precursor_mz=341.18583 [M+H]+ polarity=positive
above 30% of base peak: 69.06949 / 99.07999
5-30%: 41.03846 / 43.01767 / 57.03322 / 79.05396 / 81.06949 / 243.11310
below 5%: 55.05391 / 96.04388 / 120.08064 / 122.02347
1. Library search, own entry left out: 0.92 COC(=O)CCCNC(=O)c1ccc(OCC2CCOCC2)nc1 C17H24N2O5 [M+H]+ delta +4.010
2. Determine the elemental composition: C20H24N2O3
3. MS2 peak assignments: 99.07999 C6H11O+; 81.06949 C6H9+; 69.06949 C5H9+; 57.03322 C3H5O+; 43.01767 C2H3O+
4. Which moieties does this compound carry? amide, benzene ring, pyridine
5. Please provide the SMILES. CCN(C(=O)c1ccnc(OCC2CCOCC2)c1)c1ccccc1
6. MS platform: Orbitrap ID-X
7. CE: 60% (normalized)
